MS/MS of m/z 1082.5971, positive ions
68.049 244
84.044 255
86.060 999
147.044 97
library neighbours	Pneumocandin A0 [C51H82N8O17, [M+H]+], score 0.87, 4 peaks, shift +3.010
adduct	[M+NH4]+
formula	C50H80N8O17
class	Amino acids, peptides, and analogues
np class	Amino acids and Peptides > Oligopeptides
smiles	CCC(C)CC(C)CCCCCCCCC(=O)NC1CC(O)C(O)NC(=O)C2C(O)CCN2C(=O)C(C(O)CC(N)=O)NC(=O)C(C(O)C(O)c2ccc(O)cc2)NC(=O)C2CC(O)CN2C(=O)C(C(C)O)NC1=O
name	Pneumocandin B0
reported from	Glarea lozoyensis
instrument	Orbitrap ID-X
collision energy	merged NCE 15/20/60
